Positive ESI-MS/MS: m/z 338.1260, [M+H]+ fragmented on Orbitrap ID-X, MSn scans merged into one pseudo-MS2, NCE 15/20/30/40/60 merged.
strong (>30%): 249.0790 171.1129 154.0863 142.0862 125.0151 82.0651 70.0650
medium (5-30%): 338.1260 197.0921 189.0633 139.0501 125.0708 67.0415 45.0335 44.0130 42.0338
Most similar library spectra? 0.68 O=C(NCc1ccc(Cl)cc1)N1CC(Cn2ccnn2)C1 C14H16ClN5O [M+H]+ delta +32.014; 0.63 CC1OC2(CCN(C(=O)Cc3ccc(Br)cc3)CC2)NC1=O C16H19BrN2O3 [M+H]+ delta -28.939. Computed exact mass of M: 337.1193. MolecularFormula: C16H20ClN3O3. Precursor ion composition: C16H21ClN3O3+. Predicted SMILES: CC1OC2(CCN(C(=O)NCc3ccccc3Cl)CC2)NC1=O.
